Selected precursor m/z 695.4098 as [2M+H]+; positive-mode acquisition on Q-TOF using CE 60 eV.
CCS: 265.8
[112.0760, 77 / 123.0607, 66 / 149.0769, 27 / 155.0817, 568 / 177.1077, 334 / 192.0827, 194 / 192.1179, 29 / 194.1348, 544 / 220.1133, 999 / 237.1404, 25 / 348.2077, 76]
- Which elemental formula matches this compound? C19H26FN3O2
- Assigned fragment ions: 348.2077 C19H27FN3O2+, 220.1133 C13H15FNO+, 177.1077 C12H14F+, 155.0817 C7H11N2O2+, 112.0760 C6H10NO+
- Annotated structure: Cc1cc(F)ccc1C1CCN(C(=O)NCC2(C)CCC(=O)N2)CC1
